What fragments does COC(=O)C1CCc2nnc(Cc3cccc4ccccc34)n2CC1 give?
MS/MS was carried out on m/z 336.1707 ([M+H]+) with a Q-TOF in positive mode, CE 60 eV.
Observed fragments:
Ion m/z;Rel. Int.;Ion
77.0385;11;C6H5+
80.0496;11;
92.0497;7;
94.0655;16;
107.0610;7;C6H7N2+
115.0549;26;
118.0656;6;
133.0642;37;
141.0705;100;C11H9+
148.0874;46;C8H10N3+
154.0659;5;
222.1035;6;C14H12N3+
Collision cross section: 181.0
